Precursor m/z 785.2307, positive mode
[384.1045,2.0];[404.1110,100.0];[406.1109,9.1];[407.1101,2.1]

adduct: [2M+Na]+
formula: C19H21F2NO3S
rdbe: 9
instrument: Bruker timsTOF Pro 2
collision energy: 40 eV
ccs: 265.8
